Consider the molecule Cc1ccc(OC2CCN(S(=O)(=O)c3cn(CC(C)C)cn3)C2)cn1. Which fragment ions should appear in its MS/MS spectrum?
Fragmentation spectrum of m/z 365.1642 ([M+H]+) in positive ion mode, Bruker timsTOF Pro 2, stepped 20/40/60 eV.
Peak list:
small peaks	68.050 [C4H6N+],82.066 [C5H8N+]
mid-size peaks	171.060 [C7H11N2OS+],187.054,200.050
big peaks	110.061 [C6H8NO+],256.112 [C11H18N3O2S+],365.165 [C17H25N4O3S+]
Collision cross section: 183.7
